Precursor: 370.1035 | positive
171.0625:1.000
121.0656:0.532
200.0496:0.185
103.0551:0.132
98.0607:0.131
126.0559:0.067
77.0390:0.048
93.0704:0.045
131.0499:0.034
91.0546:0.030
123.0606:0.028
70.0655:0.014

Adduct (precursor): [M+H]+. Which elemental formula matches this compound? C16H17F2N3O3S. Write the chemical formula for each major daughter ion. 171.0625 C9H9F2O+, 98.0607 C5H8NO+, 93.0704 C7H9+, 91.0546 C7H7+, 77.0390 C6H5+. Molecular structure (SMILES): c1cc(C(C)Sc2nnc(CN3CCCC3=O)o2)ccc1OC(F)F. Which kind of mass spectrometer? Bruker timsTOF Pro 2. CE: stepped 20/40/60 eV. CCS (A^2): 177.0.
